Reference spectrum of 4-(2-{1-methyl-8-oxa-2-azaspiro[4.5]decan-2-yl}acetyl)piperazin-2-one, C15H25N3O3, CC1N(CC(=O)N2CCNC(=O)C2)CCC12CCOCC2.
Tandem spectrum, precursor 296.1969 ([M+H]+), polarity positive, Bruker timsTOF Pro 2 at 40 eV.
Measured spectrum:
70.0651 2
93.0698 2
95.0857 3
113.0711 4
121.1010 2
124.1125 10
142.0982 6
168.1389 100
CCS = 174.4
